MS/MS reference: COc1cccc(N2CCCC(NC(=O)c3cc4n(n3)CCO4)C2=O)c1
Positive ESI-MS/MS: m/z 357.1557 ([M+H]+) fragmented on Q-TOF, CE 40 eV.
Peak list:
               M/Z relative abundance
          136.0761                117
          137.0349                328
          161.0836                 33
          176.1073               1000
          204.1024                 60
